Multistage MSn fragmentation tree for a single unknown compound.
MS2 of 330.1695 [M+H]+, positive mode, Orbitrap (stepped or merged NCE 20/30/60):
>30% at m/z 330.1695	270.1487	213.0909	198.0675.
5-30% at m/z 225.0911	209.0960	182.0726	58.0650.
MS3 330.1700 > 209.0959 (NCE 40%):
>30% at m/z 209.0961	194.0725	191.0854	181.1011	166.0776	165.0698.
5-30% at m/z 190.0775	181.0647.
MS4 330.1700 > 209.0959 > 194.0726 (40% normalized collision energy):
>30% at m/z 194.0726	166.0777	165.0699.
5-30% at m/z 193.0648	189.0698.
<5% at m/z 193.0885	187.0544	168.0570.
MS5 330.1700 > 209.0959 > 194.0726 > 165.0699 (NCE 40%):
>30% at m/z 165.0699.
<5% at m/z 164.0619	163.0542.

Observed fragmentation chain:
C19H24NO4+ -(C4H11NO3)-> C15H13O+ -(CH3)-> C14H10O+ -(CHO)-> C13H9+
FORMULA	C19H23NO4
NP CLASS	Alkaloids / Tyrosine alkaloids / Amarylidaceae alkaloids
NAME	O-Acetylgalanthamine
SMILES	COc1ccc2c3c1OC1CC(OC(C)=O)C=CC31CCN(C)C2
